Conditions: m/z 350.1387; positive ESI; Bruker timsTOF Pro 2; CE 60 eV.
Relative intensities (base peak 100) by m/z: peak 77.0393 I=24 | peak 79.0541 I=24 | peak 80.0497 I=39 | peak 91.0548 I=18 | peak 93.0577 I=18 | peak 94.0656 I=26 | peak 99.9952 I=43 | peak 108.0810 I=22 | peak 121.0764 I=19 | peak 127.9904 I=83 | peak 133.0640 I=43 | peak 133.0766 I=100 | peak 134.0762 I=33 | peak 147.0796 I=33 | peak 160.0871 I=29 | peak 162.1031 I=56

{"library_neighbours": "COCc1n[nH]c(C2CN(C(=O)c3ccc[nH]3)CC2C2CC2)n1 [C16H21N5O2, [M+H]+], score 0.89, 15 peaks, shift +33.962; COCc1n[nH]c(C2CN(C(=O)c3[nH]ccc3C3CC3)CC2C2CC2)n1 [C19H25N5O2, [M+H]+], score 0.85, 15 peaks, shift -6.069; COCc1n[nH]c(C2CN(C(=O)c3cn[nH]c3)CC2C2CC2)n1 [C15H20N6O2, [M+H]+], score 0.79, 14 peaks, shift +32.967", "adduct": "[M+H]+", "neutral_mass": "349.1306", "formula": "C16H20ClN5O2", "fragments": "162.1031 C9H12N3+; 160.0871 C9H10N3+; 133.0766 C8H9N2+; 127.9904 C5H3ClNO+; 99.9952 C4H3ClN+; 94.0656 C6H8N+; 80.0497 C5H6N+; 79.0541 C6H7+", "smiles": "COCc1n[nH]c(C2CN(C(=O)c3cc(Cl)c[nH]3)CC2C2CC2)n1"}
